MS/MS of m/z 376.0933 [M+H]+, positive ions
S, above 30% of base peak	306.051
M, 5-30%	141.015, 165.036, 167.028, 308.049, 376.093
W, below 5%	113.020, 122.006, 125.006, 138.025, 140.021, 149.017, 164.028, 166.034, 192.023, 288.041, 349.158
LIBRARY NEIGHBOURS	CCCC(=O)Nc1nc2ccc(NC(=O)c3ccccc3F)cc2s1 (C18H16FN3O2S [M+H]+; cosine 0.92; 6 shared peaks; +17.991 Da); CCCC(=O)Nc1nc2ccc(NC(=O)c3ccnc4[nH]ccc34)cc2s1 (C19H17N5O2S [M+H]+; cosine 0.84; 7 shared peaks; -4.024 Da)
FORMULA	C18H15F2N3O2S
FRAGMENTS	308.049 C16H10N3O2S+; 306.051 C14H10F2N3OS+; 141.015 C7H3F2O+
SMILES	CCCC(=O)Nc1nc2ccc(NC(=O)c3c(F)cccc3F)cc2s1
INSTRUMENT	Bruker timsTOF Pro 2
COLLISION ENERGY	20/40/60 eV combined
CCS	193.8
